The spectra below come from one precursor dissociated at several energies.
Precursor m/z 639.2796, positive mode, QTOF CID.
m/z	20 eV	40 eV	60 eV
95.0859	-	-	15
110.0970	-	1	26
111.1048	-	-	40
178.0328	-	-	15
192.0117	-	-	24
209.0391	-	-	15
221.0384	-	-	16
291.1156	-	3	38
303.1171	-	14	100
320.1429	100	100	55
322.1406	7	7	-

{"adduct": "[2M+H]+", "fragments": "320.1429 C16H22N3O2S+, 192.0117 C9H6NO2S+, 111.1048 C7H13N+, 110.0970 C7H12N+, 95.0859 C7H11+", "formula": "C16H21N3O2S", "smiles": "CC1CCCN(S(=O)(=O)c2cccc3cccnc23)C1CN"}
